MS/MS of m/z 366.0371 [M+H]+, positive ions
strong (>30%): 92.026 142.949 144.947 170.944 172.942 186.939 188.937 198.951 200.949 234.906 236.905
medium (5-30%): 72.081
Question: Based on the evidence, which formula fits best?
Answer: C13H20BrNO4S
Question: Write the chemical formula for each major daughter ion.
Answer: 234.906 C6H4BrO3S+; 170.944 C6H4BrO+; 142.949 C5H4Br+; 72.081 C4H10N+
Question: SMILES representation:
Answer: CCCOc1cc(S(=O)(=O)NC(CC)CO)ccc1Br
Question: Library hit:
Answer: 4-bromo-N-(1-hydroxybutan-2-yl)-3-propoxybenzene-1-sulfonamide
Question: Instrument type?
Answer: Bruker timsTOF Pro 2
Question: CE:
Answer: 40 eV
Question: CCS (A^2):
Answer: 176.2
